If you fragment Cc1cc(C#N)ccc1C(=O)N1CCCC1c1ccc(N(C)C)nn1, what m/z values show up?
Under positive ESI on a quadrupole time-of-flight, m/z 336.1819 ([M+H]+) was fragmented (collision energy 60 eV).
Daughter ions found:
peaks <- data.frame(m_z = c(89.038, 91.054, 106.065, 116.050, 118.053, 131.061, 132.069, 132.081, 133.078, 160.087, 161.095, 176.119),
  height = c(36, 37, 42, 100, 63, 57, 70, 39, 65, 50, 76, 46),
  ann = c("C7H5+", "C7H7+", "C7H8N+", "C8H6N+", "C7H6N2+", "C8H7N2+", "C8H8N2+", "C9H10N+", "C8H9N2+", "C9H10N3+", NA, "C10H14N3+"))
